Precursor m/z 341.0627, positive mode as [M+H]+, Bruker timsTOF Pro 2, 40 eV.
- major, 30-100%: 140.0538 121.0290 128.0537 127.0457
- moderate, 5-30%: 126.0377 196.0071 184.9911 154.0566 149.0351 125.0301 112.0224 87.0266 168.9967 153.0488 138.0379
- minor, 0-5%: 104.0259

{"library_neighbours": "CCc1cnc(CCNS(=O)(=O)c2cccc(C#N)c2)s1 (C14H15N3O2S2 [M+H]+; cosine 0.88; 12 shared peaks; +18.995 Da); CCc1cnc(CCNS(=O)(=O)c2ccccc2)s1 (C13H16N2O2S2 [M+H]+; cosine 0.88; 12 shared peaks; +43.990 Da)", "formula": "C14H16N2O4S2", "smiles": "O=S(=O)(NCCc1ncc(CC)s1)c1cccc(C(=O)O)c1"}
